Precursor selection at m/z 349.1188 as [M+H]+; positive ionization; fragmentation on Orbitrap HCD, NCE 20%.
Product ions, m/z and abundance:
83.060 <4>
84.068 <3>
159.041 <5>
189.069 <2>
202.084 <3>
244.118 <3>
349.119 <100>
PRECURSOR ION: C15H20F3N2O2S+
FRAGMENTS: 202.084 C10H11F3N+; 159.041 C8H6F3+; 83.060 C4H7N2+
FORMULA: C15H19F3N2O2S
SMILES: O=S(=O)(C1CC1)N1CCN(Cc2cccc(C(F)(F)F)c2)CC1
